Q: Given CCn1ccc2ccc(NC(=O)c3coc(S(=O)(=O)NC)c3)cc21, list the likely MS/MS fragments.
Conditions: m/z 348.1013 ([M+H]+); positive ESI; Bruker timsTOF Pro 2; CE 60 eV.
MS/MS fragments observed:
188.0014 100
83.0131 92
169.0771 62
132.0687 61
159.0921 60
168.0682 58
131.0605 57
116.0504 43
96.0450 39
115.0553 38
133.0525 37
104.0502 37
CCS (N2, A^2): 189.2
